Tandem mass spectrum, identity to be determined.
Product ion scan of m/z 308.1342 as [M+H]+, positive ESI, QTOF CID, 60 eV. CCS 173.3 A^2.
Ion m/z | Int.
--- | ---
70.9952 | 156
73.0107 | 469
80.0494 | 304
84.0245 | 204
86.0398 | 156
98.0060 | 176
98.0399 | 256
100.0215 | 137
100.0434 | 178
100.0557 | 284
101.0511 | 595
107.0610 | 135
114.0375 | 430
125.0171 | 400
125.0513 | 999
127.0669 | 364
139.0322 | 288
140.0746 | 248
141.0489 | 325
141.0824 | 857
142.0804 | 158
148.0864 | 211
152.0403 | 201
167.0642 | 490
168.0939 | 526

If [M+H]+ is correct, the neutral compound is 308.1342 - 1.0073 = 307.1269 Da.
Entry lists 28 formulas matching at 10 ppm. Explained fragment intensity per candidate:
C14H18FN5S +0.7 ppm, 100%
C11H19F2N5OS -3.0 ppm, 100%
C13H23ClFN3S -5.2 ppm, 98%
Tied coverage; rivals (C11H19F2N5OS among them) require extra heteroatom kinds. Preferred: C14H18FN5S, +0.7 ppm, RDBE 8.
Interpreting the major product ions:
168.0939 C8H11FN3+, loss of C6H8N2S
167.0642 C8H11N2S+, loss of C6H8FN3
141.0489 C6H9N2S+, loss of C8H10FN3
139.0322 C6H7N2S+, loss of C8H12FN3
127.0669 C6H8FN2+, loss of C8H11N3S
125.0513 C6H6FN2+, loss of C8H13N3S
125.0171 C5H5N2S+, loss of C9H14FN3
Structure: Cc1csc(N2CCN(c3nc(C)nc(C)c3F)CC2)n1 (C14H18FN5S).
